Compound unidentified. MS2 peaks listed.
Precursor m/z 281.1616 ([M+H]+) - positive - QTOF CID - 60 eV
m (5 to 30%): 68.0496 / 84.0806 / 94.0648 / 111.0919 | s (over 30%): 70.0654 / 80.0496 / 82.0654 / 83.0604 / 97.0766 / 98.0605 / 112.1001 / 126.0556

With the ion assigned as [M+H]+, the free molecule has mass 281.1616 - 1.0073 = 280.1543.
Note: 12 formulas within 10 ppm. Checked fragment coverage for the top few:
C13H20N4O3 +2.8 ppm, 100%
C8H21ClN8O +5.8 ppm, 91%
C11H17FN8 -6.1 ppm, 88%
Given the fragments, C13H20N4O3 is the most plausible formula (+2.8 ppm; RDBE 6).
Can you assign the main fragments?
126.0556 C6H8NO2+, loss of C7H13N3O
112.1001 C6H12N2+, loss of C7H9N2O3
98.0605 C5H8NO+, loss of C8H13N3O2
97.0766 C5H9N2+, loss of C8H12N2O3
82.0654 C5H8N+, loss of C8H13N3O3
Candidate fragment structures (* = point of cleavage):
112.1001 *CN1CCCN(*)CC1
97.0766 *N1CCCN(*)CC1
Best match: Cc1nc(CN2CCCN(C3CCOC3=O)CC2)no1 [C13H20N4O3]
